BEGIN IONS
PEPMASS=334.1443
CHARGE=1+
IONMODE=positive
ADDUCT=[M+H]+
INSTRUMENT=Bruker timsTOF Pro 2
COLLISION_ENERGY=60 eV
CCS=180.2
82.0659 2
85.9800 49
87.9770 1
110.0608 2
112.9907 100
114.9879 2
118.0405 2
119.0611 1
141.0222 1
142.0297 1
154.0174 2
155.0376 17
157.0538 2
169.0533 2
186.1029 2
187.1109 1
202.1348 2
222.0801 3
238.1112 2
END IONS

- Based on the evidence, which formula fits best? C16H20ClN5O
- SMILES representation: CC(C)c1ncc(Cl)c(C(=O)N2CCCC2Cn2cccn2)n1
